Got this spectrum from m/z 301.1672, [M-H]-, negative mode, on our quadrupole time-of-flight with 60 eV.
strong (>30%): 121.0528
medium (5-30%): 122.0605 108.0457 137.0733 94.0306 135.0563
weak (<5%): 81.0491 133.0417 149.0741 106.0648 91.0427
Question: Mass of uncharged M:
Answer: 302.1743
Question: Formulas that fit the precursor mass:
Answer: C16H22N4O2 (+0.7 ppm), C9H22N10S (-1.6 ppm), C11H22F4N4O (+5.0 ppm), C16H27FO2S (+9.6 ppm); 17 CHNOPSFCl formulas within 10 ppm
Question: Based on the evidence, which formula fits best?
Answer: C16H22N4O2
Question: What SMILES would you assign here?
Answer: Cc1ccc(O)c(CN2CC(CO)C(c3cnn(C)c3)C2)n1
